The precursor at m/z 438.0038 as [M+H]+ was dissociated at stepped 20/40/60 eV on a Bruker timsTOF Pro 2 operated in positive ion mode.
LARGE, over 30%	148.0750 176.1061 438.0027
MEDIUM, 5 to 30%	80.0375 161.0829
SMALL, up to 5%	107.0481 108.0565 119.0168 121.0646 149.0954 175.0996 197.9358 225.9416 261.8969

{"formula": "C16H13BrFN5O2S", "precursor_ion": "C16H14BrFN5O2S+", "fragments": "197.9358 C7H2BrFN+", "rdbe": "12", "groups": "nitrile; sulfonamide; benzene ring; pyridine; aryl fluoride; aryl bromide", "smiles": "N#Cc1cc(F)c(S(=O)(=O)Nc2ccc3nnc(C(C)C)n3c2)cc1Br"}
